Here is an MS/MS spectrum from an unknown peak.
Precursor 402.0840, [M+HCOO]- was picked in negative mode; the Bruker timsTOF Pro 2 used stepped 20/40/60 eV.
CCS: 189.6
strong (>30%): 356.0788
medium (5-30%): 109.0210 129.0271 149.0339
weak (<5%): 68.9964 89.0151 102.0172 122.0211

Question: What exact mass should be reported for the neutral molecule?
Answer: 357.0856
Question: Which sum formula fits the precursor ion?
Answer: C17H16ClF3N3O3-
Question: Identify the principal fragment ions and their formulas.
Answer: 356.0788 C16H14ClF3N3O-; 149.0339 C5H4F3N2-; 129.0271 C5H3F2N2-; 109.0210 C5H2FN2-
Question: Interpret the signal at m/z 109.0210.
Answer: C5H2FN2-
Question: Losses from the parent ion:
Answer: CH2O2 (formic acid from the adduct) to 356.0788
Question: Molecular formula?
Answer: C16H15ClF3N3O
Question: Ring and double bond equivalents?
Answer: 9
Question: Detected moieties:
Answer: amide, benzene ring, pyrazole, trifluoromethyl, aryl chloride
Question: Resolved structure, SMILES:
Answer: O=C(NCC1(c2cccc(Cl)c2)CC1)c1cnn(CC(F)(F)F)c1
